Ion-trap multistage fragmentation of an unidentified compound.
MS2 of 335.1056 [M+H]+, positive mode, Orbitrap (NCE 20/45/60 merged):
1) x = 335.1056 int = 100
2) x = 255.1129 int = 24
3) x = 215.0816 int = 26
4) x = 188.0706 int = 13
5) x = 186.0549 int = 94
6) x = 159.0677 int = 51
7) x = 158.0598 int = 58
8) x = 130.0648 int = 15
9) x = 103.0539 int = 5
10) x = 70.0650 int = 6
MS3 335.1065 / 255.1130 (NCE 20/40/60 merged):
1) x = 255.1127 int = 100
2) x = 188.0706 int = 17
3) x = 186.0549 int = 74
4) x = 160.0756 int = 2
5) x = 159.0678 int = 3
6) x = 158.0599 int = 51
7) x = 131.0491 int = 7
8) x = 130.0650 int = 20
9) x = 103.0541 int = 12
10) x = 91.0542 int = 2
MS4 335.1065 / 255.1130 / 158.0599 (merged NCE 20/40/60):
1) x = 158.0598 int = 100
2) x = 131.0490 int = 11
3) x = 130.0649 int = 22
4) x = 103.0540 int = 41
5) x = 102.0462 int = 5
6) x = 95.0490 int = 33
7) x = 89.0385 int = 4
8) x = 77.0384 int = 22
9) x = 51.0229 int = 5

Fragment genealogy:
C16H19N2O4S+, minus CH4O2S gives C15H15N2O2+, minus C5H7NO gives C10H8NO+
- From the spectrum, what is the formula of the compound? C16H18N2O4S
- Putative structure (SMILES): c1(C)nc(-c2ccco2)ccc1C(=O)N1CCC(S(C)(=O)=O)C1
